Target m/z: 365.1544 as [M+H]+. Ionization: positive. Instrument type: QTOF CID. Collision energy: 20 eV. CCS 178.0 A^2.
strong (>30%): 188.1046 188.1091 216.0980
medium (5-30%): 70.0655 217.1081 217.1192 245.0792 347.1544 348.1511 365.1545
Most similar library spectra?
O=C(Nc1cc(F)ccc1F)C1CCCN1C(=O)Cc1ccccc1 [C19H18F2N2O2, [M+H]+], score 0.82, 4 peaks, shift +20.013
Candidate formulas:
C15H25FN2O5S (+0.8 ppm), C16H21FN6OS (-2.8 ppm), C18H24N2O4S (+4.0 ppm), C11H18F6N6O (+6.9 ppm); 91 CHNOPSFCl formulas within 10 ppm
Molecular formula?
C18H24N2O4S
What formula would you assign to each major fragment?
188.1091 C9H18NOS+, 70.0655 C4H8N+
Indicative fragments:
70.0655 = pyrrolinium (proline/pyrrolidine immonium)
Present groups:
amide, sulfone, benzene ring, pyrrolidine
Proposed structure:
CN(C(=O)C1CCCN1C(=O)Cc1ccccc1)C1CCS(=O)(=O)C1
